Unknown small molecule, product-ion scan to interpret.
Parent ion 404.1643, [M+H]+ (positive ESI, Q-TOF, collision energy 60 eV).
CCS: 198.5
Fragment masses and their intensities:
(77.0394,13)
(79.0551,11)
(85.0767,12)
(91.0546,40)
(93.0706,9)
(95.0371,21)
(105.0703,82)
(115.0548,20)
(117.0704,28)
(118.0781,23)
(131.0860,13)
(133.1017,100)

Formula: C20H25N3O4S
What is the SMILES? Cc1cc(C)c(C)c(S(=O)(=O)N2CCN(C(=O)c3cc[nH]c(=O)c3)CC2)c1C
Compound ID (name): 4-[4-(2,3,5,6-tetramethylbenzenesulfonyl)piperazine-1-carbonyl]-1,2-dihydropyridin-2-one
